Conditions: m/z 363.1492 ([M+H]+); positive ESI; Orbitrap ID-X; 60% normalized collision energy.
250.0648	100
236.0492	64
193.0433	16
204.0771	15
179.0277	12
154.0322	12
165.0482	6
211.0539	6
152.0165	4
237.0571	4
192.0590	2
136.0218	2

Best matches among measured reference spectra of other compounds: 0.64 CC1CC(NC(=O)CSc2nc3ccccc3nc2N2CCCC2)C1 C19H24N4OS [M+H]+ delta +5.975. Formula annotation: C17H22N4O3S. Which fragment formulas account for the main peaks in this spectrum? 250.0648 C11H12N3O2S+; 236.0492 C10H10N3O2S+; 204.0771 C10H10N3O2+. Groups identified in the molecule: amide; thioether; pyridine; pyrimidine. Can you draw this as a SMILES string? Cc1cnc2c(c1SCC(=O)NC1CCCC1)c(=O)n(C)c(=O)n2C.
